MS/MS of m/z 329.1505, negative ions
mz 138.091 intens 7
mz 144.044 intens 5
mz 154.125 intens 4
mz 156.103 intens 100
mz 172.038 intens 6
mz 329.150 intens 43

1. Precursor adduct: [M-H]-
2. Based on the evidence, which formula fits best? C18H22N2O4
3. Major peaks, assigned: 172.038 C10H6NO2-; 156.103 C8H14NO2-; 154.125 C9H16NO-; 144.044 C9H6NO-; 138.091 C8H12NO-
4. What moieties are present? carboxylic acid; amide; lactam; benzene ring; piperidine
5. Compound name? 3-{1-[2-(1-oxo-2,3-dihydro-1H-isoindol-2-yl)acetyl]piperidin-2-yl}propanoic acid
6. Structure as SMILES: O=C(O)CCC1CCCCN1C(=O)CN1Cc2ccccc2C1=O
7. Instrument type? Bruker timsTOF Pro 2
8. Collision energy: stepped 20/40/60 eV
9. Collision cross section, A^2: 193.2
